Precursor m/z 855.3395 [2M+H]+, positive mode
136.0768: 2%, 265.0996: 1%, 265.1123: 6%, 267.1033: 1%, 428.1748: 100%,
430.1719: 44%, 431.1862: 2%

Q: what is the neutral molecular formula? C23H26ClN3O3
What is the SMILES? COc1ccccc1N1CCC(N2CCCN(C(=O)c3ccc(Cl)cc3)CC2)C1=O
Instrument: Bruker timsTOF Pro 2
Which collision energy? 40 eV
Collision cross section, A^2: 286.2
